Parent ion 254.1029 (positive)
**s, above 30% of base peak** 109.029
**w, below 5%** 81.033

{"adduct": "[M+H]+", "neutral_mass": "253.0950", "formula": "C12H15NO5", "precursor_ion": "C12H16NO5+", "smiles": "c1(C(=O)N2CCOC(CC(=O)O)C2)ccc(C)o1", "instrument": "Bruker timsTOF Pro 2", "collision_energy": "60 eV", "ccs": "151.8"}
